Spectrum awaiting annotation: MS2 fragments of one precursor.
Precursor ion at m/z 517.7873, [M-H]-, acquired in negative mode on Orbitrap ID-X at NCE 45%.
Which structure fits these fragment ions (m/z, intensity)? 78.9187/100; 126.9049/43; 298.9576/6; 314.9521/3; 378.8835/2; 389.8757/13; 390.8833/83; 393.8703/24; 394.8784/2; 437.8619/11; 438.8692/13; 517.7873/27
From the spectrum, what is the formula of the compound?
C15H8Br2INO2
Annotated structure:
O=C1Nc2ccc(I)cc2C1=Cc1cc(Br)c(O)c(Br)c1
